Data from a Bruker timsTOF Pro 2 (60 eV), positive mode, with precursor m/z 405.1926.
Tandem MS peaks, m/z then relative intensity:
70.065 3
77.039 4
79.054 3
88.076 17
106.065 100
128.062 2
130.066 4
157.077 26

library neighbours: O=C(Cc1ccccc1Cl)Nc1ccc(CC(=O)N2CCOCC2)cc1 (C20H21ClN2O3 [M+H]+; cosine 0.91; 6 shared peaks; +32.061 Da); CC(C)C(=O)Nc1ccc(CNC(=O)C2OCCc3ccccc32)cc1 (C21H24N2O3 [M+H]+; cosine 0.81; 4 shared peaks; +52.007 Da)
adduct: [M+H]+
formula: C23H24N4O3
fragments: 157.077 C10H9N2+; 106.065 C7H8N+; 88.076 C4H10NO+
diagnostic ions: 77.039 = phenyl
name: N-{4-[2-(morpholin-4-yl)-2-oxoethyl]phenyl}-2-[4-(1H-pyrazol-1-yl)phenyl]acetamide
smiles: O=C(Cc1ccc(-n2cccn2)cc1)Nc1ccc(CC(=O)N2CCOCC2)cc1
